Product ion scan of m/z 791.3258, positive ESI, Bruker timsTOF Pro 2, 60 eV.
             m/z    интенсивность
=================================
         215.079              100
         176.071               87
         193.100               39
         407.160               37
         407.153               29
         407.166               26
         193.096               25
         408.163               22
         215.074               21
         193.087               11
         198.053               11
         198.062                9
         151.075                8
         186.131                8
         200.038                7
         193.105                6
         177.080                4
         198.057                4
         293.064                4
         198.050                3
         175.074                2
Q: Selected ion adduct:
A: [2M+Na]+
Q: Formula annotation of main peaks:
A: 215.079 C10H12N2NaO2+, 198.057 C12H8NO2+, 198.053 C10H9NNaO2+, 193.087 C11H13O3+, 176.071 C10H10NO2+, 151.075 C9H11O2+
Q: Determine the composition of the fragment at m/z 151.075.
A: C9H11O2+
Q: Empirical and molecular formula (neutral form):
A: C21H24N2O5
Q: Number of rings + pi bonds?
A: 11
Q: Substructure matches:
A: carboxylic acid, amide, methoxy, benzene ring, pyridine
Q: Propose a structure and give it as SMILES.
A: COc1cccc(C(C)(CC(=O)O)NC(=O)c2cc3c([nH]c2=O)CCCC3)c1
